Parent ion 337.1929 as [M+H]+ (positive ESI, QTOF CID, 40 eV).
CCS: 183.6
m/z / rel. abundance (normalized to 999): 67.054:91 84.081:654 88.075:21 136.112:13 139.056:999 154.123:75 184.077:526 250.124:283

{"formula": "C18H25FN2O3", "groups": "amide, alcohol, methoxy, tertiary amine, benzene ring, pyrrolidine, aryl fluoride", "smiles": "COc1ccc(CC(=O)NC2CCCC2N2CCC(O)C2)cc1F"}
